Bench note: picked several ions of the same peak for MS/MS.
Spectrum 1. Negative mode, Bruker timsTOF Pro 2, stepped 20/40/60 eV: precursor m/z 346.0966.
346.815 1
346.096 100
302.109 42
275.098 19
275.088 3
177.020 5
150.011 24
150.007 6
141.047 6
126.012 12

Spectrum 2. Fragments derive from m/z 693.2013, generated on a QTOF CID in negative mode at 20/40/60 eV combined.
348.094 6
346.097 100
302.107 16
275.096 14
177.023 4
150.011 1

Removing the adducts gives 347.1039 from 346.0966 as [M-H]-, 347.1043 from 693.2013 as [2M-H]-.
Q: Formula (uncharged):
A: C17H18ClN3O3
Q: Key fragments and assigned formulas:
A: from the [2M-H]- precursor, 346.097 C17H17ClN3O3-; 302.107 C16H17ClN3O-; 177.023 C9H6ClN2-
Q: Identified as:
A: rac-(3R,4R)-1-[1-(2-chlorophenyl)-1H-pyrazole-4-carbonyl]-3,4-dimethylpyrrolidine-3-carboxylic acid
Q: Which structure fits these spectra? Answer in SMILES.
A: CC1CN(C(=O)c2cnn(-c3ccccc3Cl)c2)CC1(C)C(=O)O
